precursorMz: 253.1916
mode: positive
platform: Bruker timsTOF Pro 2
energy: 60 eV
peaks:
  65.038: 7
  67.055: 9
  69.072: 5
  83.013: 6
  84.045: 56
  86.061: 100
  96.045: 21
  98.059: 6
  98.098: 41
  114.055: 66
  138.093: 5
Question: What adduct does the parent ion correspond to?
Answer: [M+H]+
Question: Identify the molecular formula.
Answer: C14H24N2O2
Question: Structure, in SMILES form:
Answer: CC(C)N(C)C(=O)C1CC(=O)N(C2CCCC2)C1
Question: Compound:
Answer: 1-cyclopentyl-N-methyl-5-oxo-N-(propan-2-yl)pyrrolidine-3-carboxamide
